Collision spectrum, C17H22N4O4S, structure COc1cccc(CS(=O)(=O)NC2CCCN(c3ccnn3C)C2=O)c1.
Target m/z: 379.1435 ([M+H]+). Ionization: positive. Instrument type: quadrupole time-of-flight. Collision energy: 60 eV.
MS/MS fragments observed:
<pre>
91.0554 ; intensité 654 C7H7+
95.0615 ; intensité 317 C5H7N2+
108.0569 ; intensité 607 C5H6N3+
110.0727 ; intensité 868 C5H8N3+
121.0660 ; intensité 999 C8H9O+
122.0725 ; intensité 695 C6H8N3+
123.0809 ; intensité 492 C8H11O+
124.0514 ; intensité 297 C5H6N3O+
</pre>
Ion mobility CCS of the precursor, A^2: 187.3
